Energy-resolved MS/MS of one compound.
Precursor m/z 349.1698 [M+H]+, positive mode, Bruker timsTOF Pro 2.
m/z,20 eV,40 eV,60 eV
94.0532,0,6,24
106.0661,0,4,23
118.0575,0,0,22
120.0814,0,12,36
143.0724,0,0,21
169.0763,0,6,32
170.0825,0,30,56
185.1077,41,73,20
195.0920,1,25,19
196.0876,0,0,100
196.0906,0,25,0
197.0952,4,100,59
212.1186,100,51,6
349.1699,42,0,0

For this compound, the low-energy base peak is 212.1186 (C13H14N3+) and the high-energy base peak is 196.0876 (C12H10N3+).
- Base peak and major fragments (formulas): 212.1186 C13H14N3+; 196.0876 C12H10N3+; 195.0920 C13H11N2+; 120.0814 C8H10N+; 94.0532 C5H6N2+
- Elemental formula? C17H24N4O2S
- Can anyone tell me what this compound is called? N,N-diethyl-3,4-dimethyl-5-{[(pyrimidin-2-yl)methyl]amino}benzene-1-sulfonamide
- Top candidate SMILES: CCN(CC)S(=O)(=O)c1cc(C)c(C)c(NCc2ncccn2)c1
